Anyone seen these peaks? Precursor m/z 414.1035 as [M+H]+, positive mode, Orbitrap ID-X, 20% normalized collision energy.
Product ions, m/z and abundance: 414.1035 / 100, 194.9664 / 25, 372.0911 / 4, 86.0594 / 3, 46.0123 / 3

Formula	C21H20ClN3O2S
Smiles	CC(=O)N1CCN(c2ccccc2NC(=O)c2sc3ccccc3c2Cl)CC1
